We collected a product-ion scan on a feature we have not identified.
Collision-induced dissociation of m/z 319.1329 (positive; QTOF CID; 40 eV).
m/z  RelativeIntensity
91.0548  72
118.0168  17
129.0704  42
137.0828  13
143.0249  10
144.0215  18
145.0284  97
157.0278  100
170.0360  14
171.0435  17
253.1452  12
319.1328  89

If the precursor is [M+H]+, then M = 319.1329 - 1.0073 = 318.1256 Da.
formula_candidates=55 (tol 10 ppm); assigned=C16H19ClN4O; error=+2.8 ppm; rdbe=9
The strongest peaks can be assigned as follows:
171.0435 C6H8ClN4+, loss of C10H12O
157.0278 C5H6ClN4+, loss of C11H14O
145.0284 C4H6ClN4+, loss of C12H14O
129.0704 C10H9+, loss of C6H11ClN4O
91.0548 C7H7+, loss of C9H13ClN4O
Proposed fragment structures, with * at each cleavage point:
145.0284 *N(*)c1ncnc(N)c1Cl
Solution: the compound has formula C16H19ClN4O and SMILES Nc1ncnc(N2CCCC(CO)(c3ccccc3)C2)c1Cl.
